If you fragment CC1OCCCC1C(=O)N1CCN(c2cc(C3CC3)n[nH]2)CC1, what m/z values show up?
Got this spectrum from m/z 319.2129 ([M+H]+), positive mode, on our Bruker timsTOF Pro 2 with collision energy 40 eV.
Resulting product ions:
Strong (30-100%): m/z 150.103 [C8H12N3+] / 193.145 [C10H17N4+]
Medium (5-30%): m/z 99.081 [C6H11O+] / 191.129 [C10H15N4+] / 219.124 [C11H15N4O+]
Weak (0-5%): m/z 81.071 [C6H9+] / 176.118 [C10H14N3+] / 177.114 [C9H13N4+]
